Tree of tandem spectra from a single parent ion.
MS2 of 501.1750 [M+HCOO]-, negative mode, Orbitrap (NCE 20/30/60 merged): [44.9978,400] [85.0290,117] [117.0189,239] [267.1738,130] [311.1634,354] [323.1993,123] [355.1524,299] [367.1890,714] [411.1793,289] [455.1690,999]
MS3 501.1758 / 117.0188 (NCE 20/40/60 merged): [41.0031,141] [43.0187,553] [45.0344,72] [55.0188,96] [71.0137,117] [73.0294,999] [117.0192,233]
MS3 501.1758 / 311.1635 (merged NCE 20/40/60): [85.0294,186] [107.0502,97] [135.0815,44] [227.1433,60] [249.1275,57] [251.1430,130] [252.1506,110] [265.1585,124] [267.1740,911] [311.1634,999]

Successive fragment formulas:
C26H29O10-, minus C6H6O7 gives C20H23O3-
1. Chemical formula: C25H28O8
2. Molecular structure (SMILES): C=C1C2(C=CC(=O)OC2(C)C)CCC2(C)C13OC14C(=O)OC(C)(C(=C)C12C(=O)OC4C)C3O
3. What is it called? Dehydroaustinol
